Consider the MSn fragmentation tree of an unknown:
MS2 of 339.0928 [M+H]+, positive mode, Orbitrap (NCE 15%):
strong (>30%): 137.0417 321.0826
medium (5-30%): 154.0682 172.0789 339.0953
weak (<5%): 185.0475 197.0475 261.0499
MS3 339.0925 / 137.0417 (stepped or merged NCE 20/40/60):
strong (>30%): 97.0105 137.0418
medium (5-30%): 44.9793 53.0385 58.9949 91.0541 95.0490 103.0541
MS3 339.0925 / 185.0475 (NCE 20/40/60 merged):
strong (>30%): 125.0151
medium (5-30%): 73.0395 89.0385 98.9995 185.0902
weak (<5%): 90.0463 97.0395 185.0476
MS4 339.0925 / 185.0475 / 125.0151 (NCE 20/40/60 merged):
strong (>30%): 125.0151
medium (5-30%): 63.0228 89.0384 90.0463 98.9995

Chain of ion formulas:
C16H20ClN2O2S+, minus C8H11ClN2O2 gives C8H9S+
C16H20ClN2O2S+, minus C8H10OS gives C8H10ClN2O+, minus CH4N2O gives C7H6Cl+
Formula	C16H19ClN2O2S
Smiles	C(c1ccsc1)C(C)(O)CNC(=O)NCc1ccc(Cl)cc1
